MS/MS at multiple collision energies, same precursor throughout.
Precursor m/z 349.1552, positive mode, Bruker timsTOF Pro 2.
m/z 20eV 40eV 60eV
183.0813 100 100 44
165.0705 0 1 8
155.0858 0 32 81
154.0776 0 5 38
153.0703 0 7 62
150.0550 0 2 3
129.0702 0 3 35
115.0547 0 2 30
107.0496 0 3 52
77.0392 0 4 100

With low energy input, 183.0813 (C13H11O+) is the prominent product ion; with high energy input, 77.0392 (C6H5+) is.
What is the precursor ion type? [M+H]+
What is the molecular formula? C21H20N2O3
Identify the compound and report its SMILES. Cc1cc(=O)c(C(=O)NCc2ccc(Oc3ccccc3)cc2)cn1C
Library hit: 1,6-dimethyl-4-oxo-N-[(4-phenoxyphenyl)methyl]-1,4-dihydropyridine-3-carboxamide
